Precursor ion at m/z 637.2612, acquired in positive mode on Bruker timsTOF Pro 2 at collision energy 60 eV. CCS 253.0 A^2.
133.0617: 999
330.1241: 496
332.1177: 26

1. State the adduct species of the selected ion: [2M+Na]+
2. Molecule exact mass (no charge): 307.1354
3. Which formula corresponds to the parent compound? C15H21N3O2S
4. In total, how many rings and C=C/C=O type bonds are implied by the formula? 7
5. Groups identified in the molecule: sulfonamide, benzene ring, pyrazole
6. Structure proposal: CCc1ccc(S(=O)(=O)Nc2cc(C)n(C)n2)cc1CC
